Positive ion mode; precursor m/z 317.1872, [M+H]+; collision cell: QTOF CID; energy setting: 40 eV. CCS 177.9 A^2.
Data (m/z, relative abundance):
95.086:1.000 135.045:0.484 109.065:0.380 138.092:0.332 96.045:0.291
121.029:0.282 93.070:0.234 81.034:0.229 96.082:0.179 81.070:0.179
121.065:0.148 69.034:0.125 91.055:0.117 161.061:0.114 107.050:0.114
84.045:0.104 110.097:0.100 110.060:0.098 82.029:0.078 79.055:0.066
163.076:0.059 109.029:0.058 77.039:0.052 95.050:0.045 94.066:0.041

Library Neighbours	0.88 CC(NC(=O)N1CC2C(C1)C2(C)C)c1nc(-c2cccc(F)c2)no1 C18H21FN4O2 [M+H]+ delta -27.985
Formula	C18H24N2O3
Fragments	138.092 C8H12NO+; 135.045 C8H7O2+; 109.065 C7H9O+; 96.045 C5H6NO+; 95.086 C7H11+
Groups	urea; benzene ring; piperidine; pyrrolidine
Smiles	CC1(C)C2CN(C(=O)NCCC3COc4ccccc4O3)CC21
